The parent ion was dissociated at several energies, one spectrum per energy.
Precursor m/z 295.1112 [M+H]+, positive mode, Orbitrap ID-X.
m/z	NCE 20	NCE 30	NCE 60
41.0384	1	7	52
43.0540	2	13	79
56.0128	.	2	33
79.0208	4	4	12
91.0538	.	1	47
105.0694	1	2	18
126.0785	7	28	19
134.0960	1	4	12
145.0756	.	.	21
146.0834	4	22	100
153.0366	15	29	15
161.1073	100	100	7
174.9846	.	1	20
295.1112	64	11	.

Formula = C14H18N2O3S
Smiles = Cc1ccc(S(=O)(=O)Cc2noc(C(C)C)n2)cc1C
